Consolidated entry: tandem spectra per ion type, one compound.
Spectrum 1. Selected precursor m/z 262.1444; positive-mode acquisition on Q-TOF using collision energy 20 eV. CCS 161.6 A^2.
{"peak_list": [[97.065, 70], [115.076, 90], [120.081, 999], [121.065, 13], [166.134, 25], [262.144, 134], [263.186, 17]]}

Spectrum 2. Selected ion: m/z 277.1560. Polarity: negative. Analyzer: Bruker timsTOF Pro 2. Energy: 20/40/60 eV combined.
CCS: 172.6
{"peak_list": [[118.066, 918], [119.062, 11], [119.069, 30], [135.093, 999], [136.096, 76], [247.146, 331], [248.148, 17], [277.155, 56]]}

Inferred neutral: 278.1637 from 262.1444 as [M+H-NH3]+; 278.1633 from 277.1560 as [M-H]-
{"formula": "C15H22N2O3", "fragments": "from the [M-H]- precursor, 247.146 C14H19N2O2-; 135.093 C8H11N2-; 118.066 C8H8N-", "smiles": "CC(N)c1ccc(NC(=O)C2(CO)CCOCC2)cc1", "name": "N-[4-(1-aminoethyl)phenyl]-4-(hydroxymethyl)oxane-4-carboxamide"}
